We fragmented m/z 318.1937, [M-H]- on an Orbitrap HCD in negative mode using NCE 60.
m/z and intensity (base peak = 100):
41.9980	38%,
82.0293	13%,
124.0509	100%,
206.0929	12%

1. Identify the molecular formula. C16H25N5O2
2. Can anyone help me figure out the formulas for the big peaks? 206.0929 C10H12N3O2-, 82.0293 C4H4NO-, 41.9980 CNO-
3. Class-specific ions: 41.9980 = cyanate
4. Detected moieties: amide, tertiary amine, piperidine, pyrimidine
5. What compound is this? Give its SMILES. C1CC(C(N)=O)(N2CCCCC2)CCN1c1nc(=O)cc(C)[nH]1
